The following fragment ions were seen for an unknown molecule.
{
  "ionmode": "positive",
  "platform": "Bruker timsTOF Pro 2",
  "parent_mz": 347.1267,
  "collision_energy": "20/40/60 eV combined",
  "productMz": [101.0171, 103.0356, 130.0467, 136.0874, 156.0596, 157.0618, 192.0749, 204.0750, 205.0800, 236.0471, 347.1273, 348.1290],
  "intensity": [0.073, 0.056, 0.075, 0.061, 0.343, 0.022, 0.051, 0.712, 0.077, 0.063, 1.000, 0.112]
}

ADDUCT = [M+H]+
FORMULA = C13H17F3N6S
SMILES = CCc1nsc(N(C)Cc2nnc3n2CC(C(F)(F)F)CC3)n1
